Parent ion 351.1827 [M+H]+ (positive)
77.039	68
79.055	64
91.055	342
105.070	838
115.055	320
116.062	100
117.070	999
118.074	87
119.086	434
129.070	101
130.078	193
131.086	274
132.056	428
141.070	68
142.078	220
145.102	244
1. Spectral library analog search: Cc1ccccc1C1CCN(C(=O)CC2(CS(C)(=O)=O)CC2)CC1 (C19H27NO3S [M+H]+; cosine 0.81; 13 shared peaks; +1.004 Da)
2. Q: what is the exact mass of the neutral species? 350.1743
3. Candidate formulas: C9H25ClF2N8O2 (-0.8 ppm), C11H24FN8O2P (+3.0 ppm), C20H22N4O2 (+3.3 ppm), C17H23F5N2 (-7.8 ppm), C14H27FN4O3S (-9.6 ppm); 43 CHNOPSFCl formulas within 10 ppm
4. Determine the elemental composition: C20H22N4O2
5. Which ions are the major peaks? 132.056 C7H6N3+, 119.086 C9H11+, 117.070 C9H9+, 105.070 C8H9+, 91.055 C7H7+
6. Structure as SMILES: N(Cc1nc2cccnc2[nH]1)C(=O)C1(c2ccc(C)cc2)CCOCC1
7. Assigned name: N-({3H-imidazo[4,5-b]pyridin-2-yl}methyl)-4-(4-methylphenyl)oxane-4-carboxamide
8. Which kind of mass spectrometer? Bruker timsTOF Pro 2
9. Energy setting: 60 eV
10. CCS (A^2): 190.6
